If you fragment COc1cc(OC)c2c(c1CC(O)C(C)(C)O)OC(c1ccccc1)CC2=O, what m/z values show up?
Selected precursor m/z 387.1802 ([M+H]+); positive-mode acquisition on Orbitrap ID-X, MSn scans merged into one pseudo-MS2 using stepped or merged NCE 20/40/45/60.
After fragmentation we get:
strong (>30%): 387.181 [C22H27O6+] 193.050 [C10H9O4+]
medium (5-30%): 265.107 [C14H17O5+] 247.097 [C14H15O4+] 207.065 [C11H11O4+] 163.039 [C9H7O3+] 135.044 [C8H7O2+] 77.039 [C6H5+]
